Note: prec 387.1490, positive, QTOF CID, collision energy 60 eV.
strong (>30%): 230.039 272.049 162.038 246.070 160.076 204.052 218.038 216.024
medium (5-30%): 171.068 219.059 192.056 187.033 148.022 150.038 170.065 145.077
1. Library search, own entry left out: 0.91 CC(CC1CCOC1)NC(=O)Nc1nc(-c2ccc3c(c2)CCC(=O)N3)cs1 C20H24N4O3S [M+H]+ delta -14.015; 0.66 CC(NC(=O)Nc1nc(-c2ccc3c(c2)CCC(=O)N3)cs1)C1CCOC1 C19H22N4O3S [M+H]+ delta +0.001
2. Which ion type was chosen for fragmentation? [M+H]+
3. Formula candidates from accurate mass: C19H22N4O3S (+1.2 ppm), C14H25F3N4OS2 (-1.2 ppm), C11H27ClN8OS2 (-5.3 ppm), C16H24Cl2N6O (+7.4 ppm), C15H18N10OS (+8.2 ppm); 120 CHNOPSFCl formulas within 10 ppm
4. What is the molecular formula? C19H22N4O3S
5. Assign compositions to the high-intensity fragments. 272.049 C13H10N3O2S+, 246.070 C12H12N3OS+, 230.039 C11H8N3OS+
6. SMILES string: CCC1(CNC(=O)Nc2nc(-c3ccc4c(c3)CCC(=O)N4)cs2)COC1
